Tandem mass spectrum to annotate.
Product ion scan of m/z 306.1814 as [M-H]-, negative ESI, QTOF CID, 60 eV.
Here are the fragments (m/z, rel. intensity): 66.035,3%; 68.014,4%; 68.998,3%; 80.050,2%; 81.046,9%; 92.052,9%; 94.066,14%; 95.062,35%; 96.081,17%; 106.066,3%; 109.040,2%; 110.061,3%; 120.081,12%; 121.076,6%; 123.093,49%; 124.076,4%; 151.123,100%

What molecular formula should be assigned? C16H25N3O3
Annotation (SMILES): CC(=O)N1CCC(NC(=O)c2conc2C(C)C)C(C)(C)C1
What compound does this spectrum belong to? N-(1-acetyl-3,3-dimethylpiperidin-4-yl)-3-(propan-2-yl)-1,2-oxazole-4-carboxamide
